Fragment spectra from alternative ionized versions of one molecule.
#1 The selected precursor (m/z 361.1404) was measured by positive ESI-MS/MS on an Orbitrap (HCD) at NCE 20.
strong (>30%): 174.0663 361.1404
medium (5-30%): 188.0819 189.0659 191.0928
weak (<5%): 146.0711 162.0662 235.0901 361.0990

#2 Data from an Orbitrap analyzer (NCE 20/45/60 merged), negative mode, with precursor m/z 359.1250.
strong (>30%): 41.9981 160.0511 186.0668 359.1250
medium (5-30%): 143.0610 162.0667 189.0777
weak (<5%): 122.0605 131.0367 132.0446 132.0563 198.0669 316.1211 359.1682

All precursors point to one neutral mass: 360.1331 from 361.1404 as [M+H]+; 360.1323 from 359.1250 as [M-H]-.
Give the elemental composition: C19H16N6O2
Which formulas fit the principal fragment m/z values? from the [M+H]+ precursor, 191.0928 C9H11N4O+, 188.0819 C10H10N3O+, 174.0663 C9H8N3O+, 162.0662 C8H8N3O+
Structure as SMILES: O=C(c1cc(-c2ccccc2)n[nH]1)N1CCc2nc3cc[nH]n3c(=O)c2C1
